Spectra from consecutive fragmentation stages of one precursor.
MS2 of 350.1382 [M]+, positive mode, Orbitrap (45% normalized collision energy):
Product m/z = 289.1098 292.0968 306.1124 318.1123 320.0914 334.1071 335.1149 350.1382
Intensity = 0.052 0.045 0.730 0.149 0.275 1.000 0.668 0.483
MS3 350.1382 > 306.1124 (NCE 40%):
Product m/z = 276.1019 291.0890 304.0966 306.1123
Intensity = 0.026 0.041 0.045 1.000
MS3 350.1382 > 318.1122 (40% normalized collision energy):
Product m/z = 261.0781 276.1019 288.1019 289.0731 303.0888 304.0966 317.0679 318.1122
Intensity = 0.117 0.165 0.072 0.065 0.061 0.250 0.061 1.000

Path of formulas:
C21H20NO4+ -(C2H4O)-> C19H16NO3+
C21H20NO4+ -(CH4O)-> C20H16NO3+
{"formula": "C21H20NO4+", "class": "Protoberberine alkaloids and derivatives", "smiles": "COc1ccc2c(C)c3[n+](cc2c1OC)CCc1cc2c(cc1-3)OCO2", "name": "13-Methylberberine"}
